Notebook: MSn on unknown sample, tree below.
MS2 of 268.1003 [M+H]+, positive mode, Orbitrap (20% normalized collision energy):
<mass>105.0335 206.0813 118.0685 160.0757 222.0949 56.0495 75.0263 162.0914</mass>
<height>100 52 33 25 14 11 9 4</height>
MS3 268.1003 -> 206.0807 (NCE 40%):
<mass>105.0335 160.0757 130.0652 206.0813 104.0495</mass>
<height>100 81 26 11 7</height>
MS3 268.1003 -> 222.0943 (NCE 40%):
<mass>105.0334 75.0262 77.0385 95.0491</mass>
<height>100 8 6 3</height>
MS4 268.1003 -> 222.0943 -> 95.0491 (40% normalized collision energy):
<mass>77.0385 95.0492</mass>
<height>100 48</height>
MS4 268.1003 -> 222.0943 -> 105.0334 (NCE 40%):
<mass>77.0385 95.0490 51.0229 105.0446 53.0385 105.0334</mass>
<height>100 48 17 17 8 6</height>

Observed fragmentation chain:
C13H18NO3S+ -(C2H6S)-> C11H12NO3+
C13H18NO3S+ -(CH2O2)-> C12H16NOS+ -(C5H11NS)-> C7H5O+
FORMULA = C13H17NO3S
SMILES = CCSCCC(NC(=O)c1ccccc1)C(=O)O
